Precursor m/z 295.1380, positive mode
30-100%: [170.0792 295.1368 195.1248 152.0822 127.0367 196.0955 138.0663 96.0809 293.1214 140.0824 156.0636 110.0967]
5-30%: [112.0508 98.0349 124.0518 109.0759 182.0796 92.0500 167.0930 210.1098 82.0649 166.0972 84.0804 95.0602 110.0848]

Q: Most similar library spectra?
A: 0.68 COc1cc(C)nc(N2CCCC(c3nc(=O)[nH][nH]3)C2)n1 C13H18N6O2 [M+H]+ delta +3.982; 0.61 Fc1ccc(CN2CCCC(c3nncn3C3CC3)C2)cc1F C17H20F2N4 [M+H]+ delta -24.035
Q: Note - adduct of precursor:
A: [M+H]+
Q: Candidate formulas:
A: C11H17F3N4O2 (+1.2 ppm), C13H23FO4S (+2.1 ppm), C14H19FN4S (-2.5 ppm), C14H16F2N4O (+5.1 ppm), C11H23ClN4OS (+8.9 ppm); 25 CHNOPSFCl formulas within 10 ppm
Q: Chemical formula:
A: C11H17F3N4O2
Q: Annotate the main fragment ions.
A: 196.0955 C8H13F3NO+, 170.0792 C6H11F3NO+, 156.0636 C5H9F3NO+, 152.0822 C7H10N3O+, 138.0663 C6H8N3O+, 127.0367 C4H6F3O+, 110.0967 C7H12N+, 96.0809 C6H10N+
Q: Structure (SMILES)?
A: O=c1nc(C2CCCN(CCOCC(F)(F)F)C2)[nH][nH]1
Q: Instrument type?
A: Bruker timsTOF Pro 2
Q: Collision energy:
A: 40 eV
Q: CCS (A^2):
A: 161.7
